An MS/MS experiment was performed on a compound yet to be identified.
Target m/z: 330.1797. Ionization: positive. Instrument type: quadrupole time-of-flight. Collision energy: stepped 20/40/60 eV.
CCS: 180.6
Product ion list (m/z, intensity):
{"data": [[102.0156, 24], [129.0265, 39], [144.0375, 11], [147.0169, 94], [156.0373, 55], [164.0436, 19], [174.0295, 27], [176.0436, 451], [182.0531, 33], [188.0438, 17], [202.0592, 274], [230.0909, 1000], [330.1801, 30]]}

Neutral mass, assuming [M+H]+: 330.1797 - 1.0073 = 329.1724 Da.
Of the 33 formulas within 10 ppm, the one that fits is C16H22F3N3O (+2.8 ppm, RDBE 6).
Working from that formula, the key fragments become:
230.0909 C10H11F3N3+, loss of C6H12O
202.0592 C8H7F3N3+, loss of C8H16O
176.0436 C6H5F3N3+, loss of C10H18O
156.0373 C6H4F2N3+, loss of C10H19FO
147.0169 C5H2F3N2+, loss of C11H21NO
Observed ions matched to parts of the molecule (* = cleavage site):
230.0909 *C1CCN(c2nccc(C(F)(F)F)n2)CC1
147.0169 *c1nccc(C(F)(F)F)n1
All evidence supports C16H22F3N3O with the connectivity FC(F)(F)c1ccnc(N2CCC(OCC3CCCC3)CC2)n1.
